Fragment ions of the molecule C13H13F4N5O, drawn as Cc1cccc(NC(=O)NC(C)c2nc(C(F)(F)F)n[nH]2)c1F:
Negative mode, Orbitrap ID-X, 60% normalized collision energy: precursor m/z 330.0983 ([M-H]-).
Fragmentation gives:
41.0143	15
136.0130	15
162.0288	20
163.0236	4
163.0368	6
179.0554	100
195.0267	2
